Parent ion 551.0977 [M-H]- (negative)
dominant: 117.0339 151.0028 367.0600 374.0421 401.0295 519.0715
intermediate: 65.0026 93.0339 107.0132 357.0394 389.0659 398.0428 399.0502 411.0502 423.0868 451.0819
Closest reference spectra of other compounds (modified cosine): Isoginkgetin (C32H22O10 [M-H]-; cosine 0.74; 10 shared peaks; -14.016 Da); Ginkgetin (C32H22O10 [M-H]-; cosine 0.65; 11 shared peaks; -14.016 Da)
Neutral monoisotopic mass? 552.1056
Possible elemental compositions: C25H24ClF6O3P (-1.1 ppm), C31H20O10 (-1.2 ppm), C29H25FO6S2 (-4.9 ppm); 392 CHNOPSFCl formulas within 5 ppm
What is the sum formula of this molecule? C31H20O10
Precursor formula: C31H19O10-
Write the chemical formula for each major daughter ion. 519.0715 C30H15O9-, 411.0502 C24H11O7-, 399.0502 C23H11O7-, 398.0428 C23H10O7-, 357.0394 C21H9O6-, 151.0028 C7H3O4-, 117.0339 C8H5O-, 93.0339 C6H5O-
Diagnostic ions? 151.0028 = flavonoid A-ring RDA ion (1,3A-)
Class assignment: Flavonoids
Metabolite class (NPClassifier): Shikimates and Phenylpropanoids > Flavonoids > Flavones
Structural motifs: phenol, methoxy, benzene ring
Annotation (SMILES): c1(-c2cc(-c3cc(=O)c4c(O)cc(O)cc4o3)ccc2OC)c(O)cc(O)c2c(=O)cc(-c3ccc(O)cc3)oc12
Annotated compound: Bilobetin
Instrument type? Orbitrap ID-X
Collision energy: NCE 60%
